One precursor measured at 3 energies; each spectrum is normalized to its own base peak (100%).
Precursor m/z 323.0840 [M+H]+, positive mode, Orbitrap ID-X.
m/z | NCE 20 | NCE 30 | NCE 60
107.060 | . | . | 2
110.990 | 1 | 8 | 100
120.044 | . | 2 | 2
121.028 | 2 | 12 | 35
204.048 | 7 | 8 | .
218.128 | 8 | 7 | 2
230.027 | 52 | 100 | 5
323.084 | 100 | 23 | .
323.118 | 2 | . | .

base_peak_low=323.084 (C18H15N2O2S+); base_peak_high=110.990 (C5H3OS+)
1. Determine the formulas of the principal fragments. 230.027 C12H8NO2S+, 110.990 C5H3OS+
2. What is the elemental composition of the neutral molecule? C18H14N2O2S
3. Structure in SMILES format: O=C(Nc1ccccc1)c1ccc(NC(=O)c2cccs2)cc1
